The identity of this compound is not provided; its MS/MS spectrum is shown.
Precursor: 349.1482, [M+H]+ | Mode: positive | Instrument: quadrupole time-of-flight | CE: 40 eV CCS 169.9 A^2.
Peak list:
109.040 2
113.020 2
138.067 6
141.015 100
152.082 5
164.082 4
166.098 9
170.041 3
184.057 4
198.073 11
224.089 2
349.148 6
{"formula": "C17H18F2N4O2", "smiles": "COc1ccnc(N2CCCN(C(=O)c3c(F)cccc3F)CC2)n1"}
